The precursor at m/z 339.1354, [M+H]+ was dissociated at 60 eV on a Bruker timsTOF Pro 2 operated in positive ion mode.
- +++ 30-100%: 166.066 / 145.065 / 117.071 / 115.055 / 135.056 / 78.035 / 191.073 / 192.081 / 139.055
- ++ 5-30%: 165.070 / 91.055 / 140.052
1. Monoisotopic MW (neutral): 338.1267
2. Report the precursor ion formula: C19H19N2O4+
3. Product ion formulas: 166.066 C12H8N+; 145.065 C10H9O+; 117.071 C9H9+
4. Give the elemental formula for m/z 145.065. C10H9O+
5. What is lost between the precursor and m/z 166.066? C7H11NO4
6. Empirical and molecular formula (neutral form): C19H18N2O4
7. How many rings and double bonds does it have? 12
8. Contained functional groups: ester, amide, methoxy, benzene ring, pyridine, furan
9. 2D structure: COC(=O)c1cc(C(=O)N(C)C(C)c2cc3ccccc3o2)ccn1
